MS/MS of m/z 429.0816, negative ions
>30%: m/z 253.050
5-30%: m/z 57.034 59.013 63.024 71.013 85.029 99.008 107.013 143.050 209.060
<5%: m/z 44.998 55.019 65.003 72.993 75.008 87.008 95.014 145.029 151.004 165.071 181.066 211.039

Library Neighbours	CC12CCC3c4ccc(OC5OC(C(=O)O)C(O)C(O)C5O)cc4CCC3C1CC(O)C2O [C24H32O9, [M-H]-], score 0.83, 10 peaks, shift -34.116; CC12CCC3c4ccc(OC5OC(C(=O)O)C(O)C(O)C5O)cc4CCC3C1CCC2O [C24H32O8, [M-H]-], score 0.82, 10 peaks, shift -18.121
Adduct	[M-H]-
Formula	C21H18O10
Precursor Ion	C21H17O10-
Fragments	253.050 C15H9O4-; 209.060 C14H9O2-; 85.029 C4H5O2-; 71.013 C3H3O2-; 59.013 C2H3O2-
Diagnostic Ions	59.013 = acetate or sugar cross-ring ion
Rdbe	13
Class	Phenylpropanoids and polyketides > Flavonoids > Flavonoid glycosides
Groups	carboxylic acid, phenol, alcohol, glycoside, benzene ring
Name	Chrysin 7-glucuronide
Smiles	O=C(O)C1OC(Oc2cc(O)c3c(=O)cc(-c4ccccc4)oc3c2)C(O)C(O)C1O
Instrument	Orbitrap ID-X
Collision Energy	NCE 60
